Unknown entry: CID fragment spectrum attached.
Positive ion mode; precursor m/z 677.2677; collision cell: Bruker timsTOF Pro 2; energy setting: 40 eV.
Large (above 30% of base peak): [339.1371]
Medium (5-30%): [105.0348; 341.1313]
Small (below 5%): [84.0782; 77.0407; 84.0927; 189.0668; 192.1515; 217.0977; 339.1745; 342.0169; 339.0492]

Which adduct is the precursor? [2M+H]+. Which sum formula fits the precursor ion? C32H45N4O8S2+. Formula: C16H22N2O4S. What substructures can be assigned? amide; sulfone; benzene ring; piperidine. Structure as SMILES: CCS(=O)(=O)CC(=O)NC1CCN(C(=O)c2ccccc2)CC1.
